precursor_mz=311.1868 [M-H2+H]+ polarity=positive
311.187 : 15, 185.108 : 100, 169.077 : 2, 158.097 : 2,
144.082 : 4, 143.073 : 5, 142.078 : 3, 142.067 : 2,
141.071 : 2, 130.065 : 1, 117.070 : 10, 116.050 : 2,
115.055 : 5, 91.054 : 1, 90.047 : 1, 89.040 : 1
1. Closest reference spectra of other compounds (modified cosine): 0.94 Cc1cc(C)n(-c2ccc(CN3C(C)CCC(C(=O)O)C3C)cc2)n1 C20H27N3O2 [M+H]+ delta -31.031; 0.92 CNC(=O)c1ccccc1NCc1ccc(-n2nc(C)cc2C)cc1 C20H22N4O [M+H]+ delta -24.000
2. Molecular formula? C18H24N4O
3. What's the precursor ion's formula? C18H23N4O+
4. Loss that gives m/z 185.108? C6H10N2O
5. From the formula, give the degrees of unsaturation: 9
6. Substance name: 2-(1-{[4-(3,5-dimethyl-1H-pyrazol-1-yl)phenyl]methyl}pyrrolidin-3-yl)acetamide
7. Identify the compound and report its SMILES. Cc1cc(C)n(-c2ccc(CN3CCC(CC(N)=O)C3)cc2)n1
8. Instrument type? Bruker timsTOF Pro 2
9. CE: stepped 20/40/60 eV
10. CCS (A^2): 167.9
